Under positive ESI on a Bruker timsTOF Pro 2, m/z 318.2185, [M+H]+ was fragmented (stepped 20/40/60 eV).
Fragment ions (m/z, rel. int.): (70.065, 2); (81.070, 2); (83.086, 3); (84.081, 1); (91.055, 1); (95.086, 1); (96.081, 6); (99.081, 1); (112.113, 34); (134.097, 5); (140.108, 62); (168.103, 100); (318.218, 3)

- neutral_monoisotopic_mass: 317.2103
- What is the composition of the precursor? C18H28N3O2+
- Which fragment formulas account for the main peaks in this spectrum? 168.103 C9H14NO2+; 140.108 C8H14NO+; 134.097 C9H12N+; 112.113 C7H14N+; 96.081 C6H10N+
- What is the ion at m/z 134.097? C9H12N+
- To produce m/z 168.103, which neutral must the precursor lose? C9H14N2
- Formula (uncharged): C18H27N3O2
- From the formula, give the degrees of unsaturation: 7
- Detected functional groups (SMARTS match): amide, lactam, aniline nitrogen, benzene ring
- Structural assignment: CN(C)c1cccc(CNC(=O)CN2CCCCCCC2=O)c1
